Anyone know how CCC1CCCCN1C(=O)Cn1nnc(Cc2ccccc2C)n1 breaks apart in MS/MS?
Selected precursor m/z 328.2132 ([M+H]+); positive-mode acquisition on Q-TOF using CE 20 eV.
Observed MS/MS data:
112.113 (53) C7H14N+, 126.129 (8) C8H16N+, 130.066 (9), 140.108 (6) C8H14NO+, 154.123 (74) C9H16NO+, 169.134 (9), 273.197 (12), 300.208 (37), 328.214 (100) C18H26N5O+
CCS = 185.4
